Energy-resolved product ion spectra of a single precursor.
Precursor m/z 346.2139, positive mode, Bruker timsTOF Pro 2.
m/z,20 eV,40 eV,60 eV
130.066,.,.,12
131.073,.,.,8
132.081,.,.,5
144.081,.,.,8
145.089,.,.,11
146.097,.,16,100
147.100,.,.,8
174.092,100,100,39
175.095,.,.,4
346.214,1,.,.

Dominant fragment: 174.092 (C11H12NO+) at low energy, 146.097 (C10H12N+) at high energy.
Adduct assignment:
[M+H]+
Annotated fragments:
174.092 C11H12NO+, 146.097 C10H12N+, 145.089 C10H11N+, 130.066 C9H8N+
What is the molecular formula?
C19H27N3O3
Assigned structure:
CNC(=O)C1(COC)CCCN1Cc1ccc2c(c1)CCC(=O)N2C
